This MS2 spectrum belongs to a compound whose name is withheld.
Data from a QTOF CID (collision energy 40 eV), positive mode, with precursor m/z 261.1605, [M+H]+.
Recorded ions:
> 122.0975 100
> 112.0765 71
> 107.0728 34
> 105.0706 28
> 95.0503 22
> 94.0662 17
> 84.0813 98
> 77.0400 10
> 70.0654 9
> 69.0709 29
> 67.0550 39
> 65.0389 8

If [M+H]+ is correct, the neutral compound is 261.1605 - 1.0073 = 260.1532 Da.
Candidates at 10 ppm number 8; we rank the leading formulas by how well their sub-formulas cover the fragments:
C15H20N2O2 +2.9 ppm, 100%
C8H17FN8O +8.8 ppm, 100%
C8H20N8S +0.2 ppm, 95%
Result: C15H20N2O2 (+2.9 ppm, RDBE 7). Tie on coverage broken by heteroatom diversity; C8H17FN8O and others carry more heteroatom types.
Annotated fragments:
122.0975 C8H12N+, loss of C7H9NO2
112.0765 C6H10NO+, loss of C9H11NO
107.0728 C7H9N+, loss of C8H12NO2
84.0813 C5H10N+, loss of C10H11NO2
67.0550 C5H7+, loss of C10H14N2O2
Explained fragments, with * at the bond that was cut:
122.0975 *Nc1ccc(C)cc1C
112.0765 *C1CCCCC(=O)N1
So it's Cc1ccc(NC(=O)C2CCCCC(=O)N2)c(C)c1, which fits C15H20N2O2.
